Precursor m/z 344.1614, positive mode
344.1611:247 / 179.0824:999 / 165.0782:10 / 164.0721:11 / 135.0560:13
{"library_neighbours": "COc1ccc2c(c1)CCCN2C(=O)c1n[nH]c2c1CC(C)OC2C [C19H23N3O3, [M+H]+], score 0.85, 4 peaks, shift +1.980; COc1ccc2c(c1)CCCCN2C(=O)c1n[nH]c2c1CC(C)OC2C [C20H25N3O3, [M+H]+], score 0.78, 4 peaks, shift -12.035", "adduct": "[M+H]+", "neutral_mass": "343.1532", "formula": "C18H21N3O4", "groups": "amide, methoxy, benzene ring, pyrazole", "smiles": "COc1ccc2c(c1)OCCN2C(=O)c1n[nH]c2c1CC(C)OC2C", "instrument": "Bruker timsTOF Pro 2", "collision_energy": "20 eV", "ccs": "175.7"}
